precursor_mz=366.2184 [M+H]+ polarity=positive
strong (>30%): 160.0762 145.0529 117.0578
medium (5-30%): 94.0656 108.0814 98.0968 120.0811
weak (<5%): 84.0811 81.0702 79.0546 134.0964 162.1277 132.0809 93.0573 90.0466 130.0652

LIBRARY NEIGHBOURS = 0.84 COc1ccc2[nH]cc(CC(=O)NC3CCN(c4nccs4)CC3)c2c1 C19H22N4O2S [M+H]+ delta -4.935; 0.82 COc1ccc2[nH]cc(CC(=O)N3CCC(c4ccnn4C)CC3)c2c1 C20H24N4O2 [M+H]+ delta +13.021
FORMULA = C22H27N3O2
FRAGMENTS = 160.0762 C10H10NO+; 145.0529 C9H7NO+; 117.0578 C8H7N+
SMILES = COc1ccc2[nH]cc(CC(=O)N3CCCCCC3c3cccn3C)c2c1
INSTRUMENT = Bruker timsTOF Pro 2
COLLISION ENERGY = 60 eV
CCS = 180.7
